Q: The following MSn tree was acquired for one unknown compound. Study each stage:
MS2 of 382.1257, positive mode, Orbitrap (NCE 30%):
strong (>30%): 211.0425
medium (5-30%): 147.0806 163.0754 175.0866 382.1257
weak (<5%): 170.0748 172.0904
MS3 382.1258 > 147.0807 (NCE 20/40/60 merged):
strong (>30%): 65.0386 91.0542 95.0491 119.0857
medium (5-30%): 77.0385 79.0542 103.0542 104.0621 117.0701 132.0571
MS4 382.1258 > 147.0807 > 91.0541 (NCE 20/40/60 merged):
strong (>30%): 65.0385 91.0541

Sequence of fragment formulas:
C17H24N3O3S2+ -(C7H13N3O2S2)-> C10H11O+ -(C3H4O)-> C7H7+
1. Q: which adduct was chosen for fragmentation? [M+H]+
2. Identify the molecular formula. C17H23N3O3S2
3. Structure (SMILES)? CC1(C)Cc2cc(S(=O)(=O)NCc3nnc(C(C)(C)C)s3)ccc2O1
